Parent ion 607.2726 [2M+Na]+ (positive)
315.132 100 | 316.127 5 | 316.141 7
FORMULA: C15H20N2O4
PRECURSOR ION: C30H40N4NaO8+
INSTRUMENT: Bruker timsTOF Pro 2
COLLISION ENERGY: 20 eV
CCS: 253.6
